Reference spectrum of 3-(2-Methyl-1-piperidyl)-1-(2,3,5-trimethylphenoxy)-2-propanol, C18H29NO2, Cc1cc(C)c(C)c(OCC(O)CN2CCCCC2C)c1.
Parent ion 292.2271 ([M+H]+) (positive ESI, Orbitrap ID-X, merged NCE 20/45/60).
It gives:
abundant: 292.2272 [C18H30NO2+]	112.1117 [C7H14N+]
less abundant: 156.1381 [C9H18NO+]	98.0960 [C6H12N+]	138.1275 [C9H16N+]	55.0539 [C4H7+]	44.0493 [C2H6N+]	175.1118 [C12H15O+]
low abundance: 119.0851 [C9H11+]	83.0851 [C6H11+]	70.0647 [C4H8N+]	149.0959 [C10H13O+]
